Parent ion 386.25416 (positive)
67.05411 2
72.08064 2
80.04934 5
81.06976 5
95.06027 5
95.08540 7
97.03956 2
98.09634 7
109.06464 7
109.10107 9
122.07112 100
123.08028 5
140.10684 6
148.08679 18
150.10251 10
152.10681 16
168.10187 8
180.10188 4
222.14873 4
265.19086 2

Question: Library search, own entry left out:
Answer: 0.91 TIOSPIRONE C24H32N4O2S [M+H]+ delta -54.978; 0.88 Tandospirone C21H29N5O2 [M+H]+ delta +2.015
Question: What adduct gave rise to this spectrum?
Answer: [M+H]+
Question: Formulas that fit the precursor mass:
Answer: C21H31N5O2 (-2.3 ppm), C19H30F3N5 (+4.0 ppm), C21H36FNO2S (+4.7 ppm), C15H37Cl2N7 (-4.8 ppm); 18 CHNOPSFCl formulas within 5 ppm
Question: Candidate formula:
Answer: C21H31N5O2
Question: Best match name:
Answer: buspirone
Question: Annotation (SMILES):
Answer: O=C1CC2(CCCC2)CC(=O)N1CCCCN1CCN(c2ncccn2)CC1
Question: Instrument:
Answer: Orbitrap ID-X
Question: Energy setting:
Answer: NCE 60%
